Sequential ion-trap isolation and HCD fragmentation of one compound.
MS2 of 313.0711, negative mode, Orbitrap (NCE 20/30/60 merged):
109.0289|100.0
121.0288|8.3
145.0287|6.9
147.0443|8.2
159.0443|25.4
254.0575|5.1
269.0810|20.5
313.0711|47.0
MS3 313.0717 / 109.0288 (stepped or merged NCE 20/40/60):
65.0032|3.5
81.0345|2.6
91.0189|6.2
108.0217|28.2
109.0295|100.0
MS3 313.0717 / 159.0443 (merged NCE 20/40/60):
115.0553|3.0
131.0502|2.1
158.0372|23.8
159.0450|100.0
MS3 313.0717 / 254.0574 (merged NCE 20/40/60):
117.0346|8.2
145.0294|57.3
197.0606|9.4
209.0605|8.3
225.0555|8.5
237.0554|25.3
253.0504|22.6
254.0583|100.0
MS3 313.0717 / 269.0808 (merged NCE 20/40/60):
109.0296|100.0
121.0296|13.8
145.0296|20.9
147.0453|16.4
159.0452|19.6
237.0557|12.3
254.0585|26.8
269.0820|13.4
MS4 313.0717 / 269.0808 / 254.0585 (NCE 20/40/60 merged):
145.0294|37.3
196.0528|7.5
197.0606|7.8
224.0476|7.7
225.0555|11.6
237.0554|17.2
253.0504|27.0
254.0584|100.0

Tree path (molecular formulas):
C17H13O6-, minus C11H8O4 gives C6H5O2-
C17H13O6-, minus C7H6O4 gives C10H7O2-
C17H13O6-, minus CO2 gives C16H13O4-, minus CH3 gives C15H10O4-
adduct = [M-H]-
formula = C17H14O6
class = Phenylpropanoids and polyketides > Stilbenes
smiles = O=C(O)C=Cc1ccc(O)c(O)c1C=Cc1ccc(O)c(O)c1
name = salvianolic acid F
